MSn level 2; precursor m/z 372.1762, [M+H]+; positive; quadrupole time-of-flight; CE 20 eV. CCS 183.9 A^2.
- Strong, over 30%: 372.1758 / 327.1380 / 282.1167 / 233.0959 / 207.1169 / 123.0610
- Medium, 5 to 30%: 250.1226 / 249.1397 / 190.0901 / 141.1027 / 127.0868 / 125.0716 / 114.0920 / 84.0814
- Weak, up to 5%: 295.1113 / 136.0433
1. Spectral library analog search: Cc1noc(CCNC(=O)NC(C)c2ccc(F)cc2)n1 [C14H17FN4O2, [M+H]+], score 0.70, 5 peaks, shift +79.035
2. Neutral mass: 371.1679
3. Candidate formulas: C17H26FN3O3S (+2.8 ppm), C12H29N5O4S2 (+7.6 ppm), C15H26ClN7S (+8.2 ppm), C14H28ClF2N5S (-8.8 ppm); 67 CHNOPSFCl formulas within 10 ppm
4. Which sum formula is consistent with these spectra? C17H26FN3O3S
5. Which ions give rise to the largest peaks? 295.1113 C14H19N2O3S+, 249.1397 C14H18FN2O+, 190.0901 C8H16NO2S+, 141.1027 C7H13N2O+, 127.0868 C6H11N2O+, 123.0610 C8H8F+, 114.0920 C6H12NO+, 84.0814 C5H10N+
6. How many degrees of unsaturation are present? 6
7. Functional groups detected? sulfonamide; urea; benzene ring; piperidine; aryl fluoride
8. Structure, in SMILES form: CCCS(=O)(=O)NC1CCN(C(=O)NCc2ccc(C)c(F)c2)CC1
